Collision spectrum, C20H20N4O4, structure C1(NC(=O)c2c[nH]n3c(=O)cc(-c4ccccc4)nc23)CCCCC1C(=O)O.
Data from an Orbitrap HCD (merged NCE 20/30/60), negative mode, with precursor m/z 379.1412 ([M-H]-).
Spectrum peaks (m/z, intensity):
BIG PEAKS (> 30 %): 210.067 [C12H8N3O-] 379.139 [C20H19N4O4-]
MID-SIZE PEAKS (5–30 %): 172.077 142.087 [C7H12NO2-] 182.061 253.072 [C13H9N4O2-]
SMALL PEAKS (≤ 5 %): 65.014 235.062 [C13H7N4O-]
